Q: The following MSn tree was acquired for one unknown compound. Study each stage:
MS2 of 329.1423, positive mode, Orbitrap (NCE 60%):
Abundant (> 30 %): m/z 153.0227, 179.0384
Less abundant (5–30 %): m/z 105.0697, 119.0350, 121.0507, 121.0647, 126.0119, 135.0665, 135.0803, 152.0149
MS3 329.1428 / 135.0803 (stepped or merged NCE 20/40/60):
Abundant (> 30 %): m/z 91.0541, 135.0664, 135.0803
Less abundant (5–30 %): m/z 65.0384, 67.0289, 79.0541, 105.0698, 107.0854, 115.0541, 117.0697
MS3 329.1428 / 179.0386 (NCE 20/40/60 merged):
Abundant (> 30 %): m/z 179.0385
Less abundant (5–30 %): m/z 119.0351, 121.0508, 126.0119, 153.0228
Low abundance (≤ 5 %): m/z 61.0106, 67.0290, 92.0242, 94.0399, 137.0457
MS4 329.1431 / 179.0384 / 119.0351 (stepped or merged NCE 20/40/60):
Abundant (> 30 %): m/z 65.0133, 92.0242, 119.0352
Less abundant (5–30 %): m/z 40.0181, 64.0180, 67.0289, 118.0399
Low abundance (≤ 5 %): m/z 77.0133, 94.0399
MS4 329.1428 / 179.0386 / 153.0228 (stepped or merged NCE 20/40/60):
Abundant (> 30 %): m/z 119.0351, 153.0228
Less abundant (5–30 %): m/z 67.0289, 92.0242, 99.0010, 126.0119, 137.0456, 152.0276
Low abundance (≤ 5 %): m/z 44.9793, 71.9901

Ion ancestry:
C17H21N4OS+, minus C8H10N4S gives C9H11O+
C17H21N4OS+, minus C10H14O gives C7H7N4S+, minus C2H4S gives C5H3N4+
C17H21N4OS+, minus C10H14O gives C7H7N4S+, minus C2H2 gives C5H5N4S+
- Ion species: [M+H]+
- What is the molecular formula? C17H20N4OS
- Which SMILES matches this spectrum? Cc1ccc(C(C)C)c(OCCSc2ncnc3nc[nH]c23)c1
